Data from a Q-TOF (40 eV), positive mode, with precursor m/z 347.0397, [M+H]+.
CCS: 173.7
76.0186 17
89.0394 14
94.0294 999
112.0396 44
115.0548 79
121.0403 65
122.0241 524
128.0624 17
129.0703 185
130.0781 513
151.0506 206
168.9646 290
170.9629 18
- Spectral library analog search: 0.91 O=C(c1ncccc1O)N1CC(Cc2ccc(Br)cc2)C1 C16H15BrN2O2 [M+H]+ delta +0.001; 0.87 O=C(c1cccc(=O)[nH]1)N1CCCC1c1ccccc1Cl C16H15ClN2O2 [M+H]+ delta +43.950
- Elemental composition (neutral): C16H15BrN2O2
- Determine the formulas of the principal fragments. 130.0781 C10H10+; 122.0241 C6H4NO2+; 94.0294 C5H4NO+
- Can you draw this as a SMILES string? O=C(c1cc(O)ccn1)N1CC(Cc2ccccc2Br)C1
- Name: 2-{3-[(2-bromophenyl)methyl]azetidine-1-carbonyl}pyridin-4-ol
